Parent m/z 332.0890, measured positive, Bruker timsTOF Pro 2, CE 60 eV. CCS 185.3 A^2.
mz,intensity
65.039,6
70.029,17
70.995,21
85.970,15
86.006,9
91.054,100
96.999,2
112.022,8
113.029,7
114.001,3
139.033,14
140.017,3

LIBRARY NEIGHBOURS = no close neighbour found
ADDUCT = [M+H]+
CANDIDATE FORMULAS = C9H19Cl2N5O4 (+0.9 ppm), C16H17N3OS2 (+1.3 ppm), C10H19FNO8P (-4.6 ppm), C16H11F6N (+6.5 ppm), C13H18ClF4NS (+9.9 ppm); 72 CHNOPSFCl formulas within 10 ppm
FORMULA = C16H17N3OS2
PRECURSOR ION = C16H18N3OS2+
FRAGMENTS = 113.029 C5H7NS+, 112.022 C5H6NS+, 91.054 C7H7+, 85.970 C2NOS+, 70.995 C3H3S+
DIAGNOSTIC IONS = 91.054 = benzyl/tropylium
GROUPS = thioether; benzene ring; thiazole
SMILES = Cc1nc(C)c(-c2nnc(SCCCc3ccccc3)o2)s1
